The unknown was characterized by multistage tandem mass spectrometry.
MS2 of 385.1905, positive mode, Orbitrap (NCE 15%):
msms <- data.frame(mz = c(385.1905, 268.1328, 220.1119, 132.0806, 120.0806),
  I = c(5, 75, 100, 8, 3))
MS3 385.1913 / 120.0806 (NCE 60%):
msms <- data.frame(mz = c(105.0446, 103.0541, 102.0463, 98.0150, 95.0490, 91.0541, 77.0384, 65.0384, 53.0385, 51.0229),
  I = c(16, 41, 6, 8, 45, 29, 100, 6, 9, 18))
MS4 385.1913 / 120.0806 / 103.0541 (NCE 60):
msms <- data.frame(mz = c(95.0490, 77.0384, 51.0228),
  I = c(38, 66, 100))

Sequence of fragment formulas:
C25H25N2O2+, minus C17H15NO2 gives C8H10N+, minus H3N gives C8H7+
Adduct	[M+H]+
Formula	C25H24N2O2
Smiles	Cc1cccc(OCC(=O)NCC(c2ccccc2)c2c[nH]c3ccccc23)c1
Name	N-[2-(1H-indol-3-yl)-2-phenylethyl]-2-(3-methylphenoxy)acetamide
